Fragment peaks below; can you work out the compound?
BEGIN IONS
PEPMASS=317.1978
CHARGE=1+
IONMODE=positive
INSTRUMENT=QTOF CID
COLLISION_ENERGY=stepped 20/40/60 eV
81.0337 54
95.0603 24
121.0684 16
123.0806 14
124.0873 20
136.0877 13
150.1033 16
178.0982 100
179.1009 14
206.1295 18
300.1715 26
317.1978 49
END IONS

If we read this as [M+H]+, the neutral should be 317.1978 - 1.0073 = 316.1905 Da.
Candidate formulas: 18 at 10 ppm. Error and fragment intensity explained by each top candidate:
C14H25FN4O3 -1.7 ppm, 53%
C17H24N4O2 +1.9 ppm, 90%
C12H25ClN8 +4.6 ppm, 69%
C10H21FN10O +6.8 ppm, 82%
C14H28N4O2S -8.8 ppm, 50%
The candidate C17H24N4O2 wins on explained fragment intensity; error +1.9 ppm, RDBE 8.
The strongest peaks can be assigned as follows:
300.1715 C17H22N3O2+, loss of ammonia (H3N)
206.1295 C11H16N3O+, loss of C6H9NO
178.0982 C9H12N3O+, loss of C8H13NO
150.1033 C8H12N3+, loss of C9H13NO2
124.0873 C6H10N3+, loss of C11H15NO2
95.0603 C5H7N2+, loss of C12H18N2O2
81.0337 C5H5O+, loss of C12H20N4O
These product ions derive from C1CC(NC(C)CCc2ccco2)C(c2cnn(C)c2)NC1=O, molecular formula C17H24N4O2.
Isomers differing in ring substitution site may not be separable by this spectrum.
